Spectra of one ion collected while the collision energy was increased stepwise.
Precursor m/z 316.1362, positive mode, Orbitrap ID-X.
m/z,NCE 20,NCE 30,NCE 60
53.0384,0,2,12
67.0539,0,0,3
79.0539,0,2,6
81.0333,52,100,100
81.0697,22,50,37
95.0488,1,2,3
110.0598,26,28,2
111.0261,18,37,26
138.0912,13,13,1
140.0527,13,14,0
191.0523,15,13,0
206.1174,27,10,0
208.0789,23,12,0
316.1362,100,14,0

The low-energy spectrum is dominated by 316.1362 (C18H22NO2S+), the high-energy spectrum by 81.0333 (C5H5O+).
ADDUCT: [M+H]+
FRAGMENTS: 208.0789 C11H14NOS+; 206.1174 C12H16NO2+; 191.0523 C11H11OS+; 140.0527 C7H10NS+; 138.0912 C8H12NO+; 111.0261 C6H7S+; 110.0598 C6H8NO+; 81.0697 C6H9+
FORMULA: C18H21NO2S
SMILES: O=C(C1CC=CCC1)N(CCc1cccs1)Cc1ccoc1
